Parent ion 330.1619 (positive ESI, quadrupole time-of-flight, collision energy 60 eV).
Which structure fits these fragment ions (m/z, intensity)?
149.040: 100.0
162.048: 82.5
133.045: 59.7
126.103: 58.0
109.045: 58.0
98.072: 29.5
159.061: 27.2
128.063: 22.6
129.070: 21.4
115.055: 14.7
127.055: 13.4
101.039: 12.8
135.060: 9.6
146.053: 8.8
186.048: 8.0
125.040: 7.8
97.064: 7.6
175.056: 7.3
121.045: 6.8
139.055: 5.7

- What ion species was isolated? [M+H]+
- what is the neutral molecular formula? C18H20FN3O2
- SMILES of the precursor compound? CCc1[nH]nc(NC(=O)C2CC23CCOc2ccc(F)cc23)c1C
